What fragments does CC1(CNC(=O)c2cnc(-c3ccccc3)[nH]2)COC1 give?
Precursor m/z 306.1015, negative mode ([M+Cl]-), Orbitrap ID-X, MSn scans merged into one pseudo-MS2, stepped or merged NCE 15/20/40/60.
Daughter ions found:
270.125 : 89 C15H16N3O2-; 240.114 : 44 C14H14N3O-; 143.061 : 100 C9H7N2-; 40.019 : 8 C2H2N-
